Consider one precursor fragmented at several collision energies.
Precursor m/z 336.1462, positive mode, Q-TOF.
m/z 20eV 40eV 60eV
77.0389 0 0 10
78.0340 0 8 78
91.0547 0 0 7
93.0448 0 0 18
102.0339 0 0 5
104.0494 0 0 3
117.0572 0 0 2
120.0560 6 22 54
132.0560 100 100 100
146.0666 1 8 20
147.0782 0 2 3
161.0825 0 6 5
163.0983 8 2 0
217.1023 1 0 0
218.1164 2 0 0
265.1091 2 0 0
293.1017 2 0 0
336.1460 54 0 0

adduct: [M+H]+
fragments: 132.0560 C7H6N3+; 120.0560 C6H6N3+; 78.0340 C5H4N+; 77.0389 C6H5+
formula: C18H17N5O2
smiles: CC(Oc1ccccc1C#N)C(=O)N(C)Cc1nnc2ccccn12
